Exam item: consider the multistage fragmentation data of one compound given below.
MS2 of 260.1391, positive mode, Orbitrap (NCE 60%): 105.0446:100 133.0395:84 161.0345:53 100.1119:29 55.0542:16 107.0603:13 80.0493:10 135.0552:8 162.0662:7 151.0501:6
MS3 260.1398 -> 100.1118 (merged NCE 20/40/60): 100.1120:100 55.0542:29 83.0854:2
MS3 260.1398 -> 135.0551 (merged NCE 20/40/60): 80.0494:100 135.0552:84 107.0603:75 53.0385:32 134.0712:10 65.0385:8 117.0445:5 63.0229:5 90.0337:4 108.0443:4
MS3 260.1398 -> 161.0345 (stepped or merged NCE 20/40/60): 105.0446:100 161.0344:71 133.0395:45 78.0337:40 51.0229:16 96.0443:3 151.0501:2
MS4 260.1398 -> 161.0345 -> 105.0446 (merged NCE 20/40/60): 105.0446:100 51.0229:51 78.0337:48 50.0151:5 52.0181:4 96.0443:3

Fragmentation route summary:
C14H18N3O2+ -(C8H4N2O2)-> C6H14N+
C14H18N3O2+ -(C7H11NO)-> C7H7N2O+
C14H18N3O2+ -(C6H13N)-> C8H5N2O2+ -(C2O2)-> C6H5N2+
- What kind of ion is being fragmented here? [M+H]+
- Which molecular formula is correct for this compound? C14H17N3O2
- Translate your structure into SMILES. O=C1Cc2c(C(=O)N3CCCCCC3)ccnc2N1
